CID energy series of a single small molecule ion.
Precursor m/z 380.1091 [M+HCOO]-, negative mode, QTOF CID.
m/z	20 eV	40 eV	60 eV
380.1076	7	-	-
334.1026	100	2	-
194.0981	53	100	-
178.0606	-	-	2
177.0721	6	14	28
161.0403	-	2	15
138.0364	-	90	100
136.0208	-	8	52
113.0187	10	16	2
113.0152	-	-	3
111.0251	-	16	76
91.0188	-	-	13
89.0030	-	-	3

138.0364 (C7H5FNO-) becomes the base peak at high energy, while 334.1026 (C16H17FN3O2S-) holds that role at low energy.
1. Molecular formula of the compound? C16H18FN3O2S
2. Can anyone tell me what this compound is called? 1-(7-fluoro-2,2-dimethyl-3,4-dihydro-2H-1-benzopyran-4-yl)-3-[(1,3-thiazol-4-yl)methyl]urea
3. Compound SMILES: n1cscc1CNC(=O)NC1CC(C)(C)Oc2cc(F)ccc21
